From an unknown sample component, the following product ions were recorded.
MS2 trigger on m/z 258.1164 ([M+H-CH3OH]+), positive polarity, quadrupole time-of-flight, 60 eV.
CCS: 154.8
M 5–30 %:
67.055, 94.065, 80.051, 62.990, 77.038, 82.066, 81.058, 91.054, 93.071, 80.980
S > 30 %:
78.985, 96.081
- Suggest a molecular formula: C13H23NO4S
- Which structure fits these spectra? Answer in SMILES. COC1CCN(C(=O)C2(S(C)(=O)=O)CC2)CC1(C)C
